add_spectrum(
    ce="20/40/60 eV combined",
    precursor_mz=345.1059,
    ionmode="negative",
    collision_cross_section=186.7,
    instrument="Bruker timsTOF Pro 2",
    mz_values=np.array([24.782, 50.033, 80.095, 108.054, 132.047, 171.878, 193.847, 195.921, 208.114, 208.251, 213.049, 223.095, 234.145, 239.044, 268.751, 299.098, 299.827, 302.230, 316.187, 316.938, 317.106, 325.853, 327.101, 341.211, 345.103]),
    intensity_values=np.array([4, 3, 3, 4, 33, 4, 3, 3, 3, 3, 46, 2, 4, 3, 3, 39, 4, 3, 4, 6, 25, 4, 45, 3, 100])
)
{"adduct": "[M-H]-", "formula": "C18H16F2N2O3", "name": "2-[(3,5-difluorophenyl)formamido]-N-(2-hydroxy-2,3-dihydro-1H-inden-1-yl)acetamide", "smiles": "O=C(CNC(=O)c1cc(F)cc(F)c1)NC1c2ccccc2CC1O"}
